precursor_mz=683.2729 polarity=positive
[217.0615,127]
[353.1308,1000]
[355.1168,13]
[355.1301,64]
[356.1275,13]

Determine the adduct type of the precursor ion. [2M+Na]+
What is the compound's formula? C15H23FN2O3S
Fragmentation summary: 217.0615 C6H14N2NaO3S+
In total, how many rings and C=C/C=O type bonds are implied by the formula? 5
Groups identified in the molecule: amide, sulfonamide, benzene ring, aryl fluoride
Structure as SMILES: CCN(CC)S(=O)(=O)CC(=O)NC(C)(C)c1cccc(F)c1
Instrument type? Bruker timsTOF Pro 2
Energy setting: 60 eV
CCS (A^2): 245.5
